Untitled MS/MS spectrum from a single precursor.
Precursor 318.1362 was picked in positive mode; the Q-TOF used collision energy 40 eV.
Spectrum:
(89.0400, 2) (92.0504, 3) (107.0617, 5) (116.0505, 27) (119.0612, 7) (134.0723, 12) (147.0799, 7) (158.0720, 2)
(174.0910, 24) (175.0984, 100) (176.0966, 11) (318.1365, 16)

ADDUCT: [M+H]+
FORMULA: C18H15N5O
NAME: 2-(4-cyanophenyl)-N-[3-(5-methyl-1H-1,2,4-triazol-3-yl)phenyl]acetamide
SMILES: Cc1nc(-c2cccc(NC(=O)Cc3ccc(C#N)cc3)c2)n[nH]1
